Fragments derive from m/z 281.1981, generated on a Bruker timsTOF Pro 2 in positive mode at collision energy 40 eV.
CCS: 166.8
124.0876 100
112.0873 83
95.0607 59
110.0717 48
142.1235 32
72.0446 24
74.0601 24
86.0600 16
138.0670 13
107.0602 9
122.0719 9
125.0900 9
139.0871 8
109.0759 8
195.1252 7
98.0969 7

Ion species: [M+H]+
Which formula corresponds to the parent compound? C14H24N4O2
Main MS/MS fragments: 142.1235 C8H16NO+; 124.0876 C6H10N3+; 112.0873 C5H10N3+; 110.0717 C5H8N3+; 95.0607 C5H7N2+
Sum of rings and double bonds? 5
SMILES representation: CCC1(C)COCCN1CC(=O)Nc1c(C)n[nH]c1C
